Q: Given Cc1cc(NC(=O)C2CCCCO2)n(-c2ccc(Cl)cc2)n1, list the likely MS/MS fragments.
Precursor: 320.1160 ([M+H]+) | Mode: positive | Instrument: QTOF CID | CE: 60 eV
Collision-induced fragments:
S 30-100%: [132.069]
M 5-30%: [156.069 [C10H8N2+] 140.027 131.061 167.038 104.050 168.034 85.065 [C5H9O+] 155.061 105.058 126.012 67.055 [C5H7+] 158.073 208.064 [C10H11ClN3+] 130.066 165.022 164.027 145.077]
Ion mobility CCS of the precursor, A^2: 175.2
